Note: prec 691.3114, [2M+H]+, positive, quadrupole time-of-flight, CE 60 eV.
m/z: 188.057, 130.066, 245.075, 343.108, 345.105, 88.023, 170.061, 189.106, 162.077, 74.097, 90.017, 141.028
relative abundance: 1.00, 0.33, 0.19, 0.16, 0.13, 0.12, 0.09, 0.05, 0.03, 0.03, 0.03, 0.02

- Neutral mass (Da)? 345.1511
- Which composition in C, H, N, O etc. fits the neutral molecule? C18H23N3O2S
- Which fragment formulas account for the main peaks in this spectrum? 245.075 C13H13N2OS+; 189.106 C8H17N2OS+; 170.061 C11H8NO+; 130.066 C9H8N+; 88.023 C3H6NS+
- What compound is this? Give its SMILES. CC(C)N(C)C(=O)C1CSCN1C(=O)Cc1c[nH]c2ccccc12
